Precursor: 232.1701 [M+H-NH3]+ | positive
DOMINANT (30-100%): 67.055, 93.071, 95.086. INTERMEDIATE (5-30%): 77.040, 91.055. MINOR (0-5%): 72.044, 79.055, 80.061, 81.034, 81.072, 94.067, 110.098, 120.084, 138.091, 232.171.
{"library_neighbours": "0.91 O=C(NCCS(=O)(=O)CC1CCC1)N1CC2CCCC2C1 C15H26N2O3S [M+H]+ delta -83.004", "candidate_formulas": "C15H24N2O (+2.1 ppm), C12H25FN2O2 (-2.6 ppm), C13H29O2P (-4.6 ppm), C8H21FN8 (+8.3 ppm); 5 CHNOPSFCl formulas within 10 ppm", "formula": "C15H24N2O", "fragments": "95.086 C7H11+; 94.067 C6H8N+; 93.071 C7H9+; 91.055 C7H7+; 81.072 C6H9+; 81.034 C5H5O+; 77.040 C6H5+; 67.055 C5H7+", "smiles": "NC1CC2CC(C(=O)NC3CCC=CCC3)CC12", "instrument": "Bruker timsTOF Pro 2", "collision_energy": "40 eV"}
